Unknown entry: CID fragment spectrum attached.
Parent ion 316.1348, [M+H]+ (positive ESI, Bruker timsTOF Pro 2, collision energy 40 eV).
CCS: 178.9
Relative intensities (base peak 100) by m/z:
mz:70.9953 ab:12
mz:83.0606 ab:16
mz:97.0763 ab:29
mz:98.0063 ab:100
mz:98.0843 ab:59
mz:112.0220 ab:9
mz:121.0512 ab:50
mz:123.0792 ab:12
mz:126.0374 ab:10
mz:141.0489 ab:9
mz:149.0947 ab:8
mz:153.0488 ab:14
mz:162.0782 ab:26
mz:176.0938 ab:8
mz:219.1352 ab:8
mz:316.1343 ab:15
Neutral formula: C14H17N7S. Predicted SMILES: CC1CN(Cc2cscn2)CCN1c1ccc2nncn2n1. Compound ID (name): 2-methyl-4-[(1,3-thiazol-4-yl)methyl]-1-{[1,2,4]triazolo[4,3-b]pyridazin-6-yl}piperazine.
